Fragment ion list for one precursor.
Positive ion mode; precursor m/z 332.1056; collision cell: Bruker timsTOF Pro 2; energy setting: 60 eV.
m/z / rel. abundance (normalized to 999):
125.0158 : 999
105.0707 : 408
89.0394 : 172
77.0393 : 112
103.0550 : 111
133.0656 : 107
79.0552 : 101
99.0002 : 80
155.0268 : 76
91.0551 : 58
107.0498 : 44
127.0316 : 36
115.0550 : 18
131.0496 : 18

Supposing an [M+H]+ ion, M works out to 332.1056 - 1.0073 = 331.0983 Da.
Formula: C18H18ClNO3, +2.4 ppm, RDBE 10 (one of 70 candidates at 10 ppm).
Annotated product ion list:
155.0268 C8H8ClO+, loss of C10H11NO2
133.0656 C9H9O+, loss of C9H10ClNO2
125.0158 C7H6Cl+, loss of C11H13NO3; chlorobenzyl
105.0707 C8H9+, loss of C10H10ClNO3
103.0550 C8H7+, loss of C10H12ClNO3
99.0002 C5H4Cl+, loss of C13H15NO3
89.0394 C7H5+, loss of C11H14ClNO3
79.0552 C6H7+, loss of C12H12ClNO3
77.0393 C6H5+, loss of C12H14ClNO3; phenyl
The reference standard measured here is 2-(5-chloro-2-methoxyphenyl)-N-(3,4-dihydro-2H-1-benzopyran-3-yl)acetamide, C18H18ClNO3, COc1ccc(Cl)cc1CC(=O)NC1COc2ccccc2C1.
Note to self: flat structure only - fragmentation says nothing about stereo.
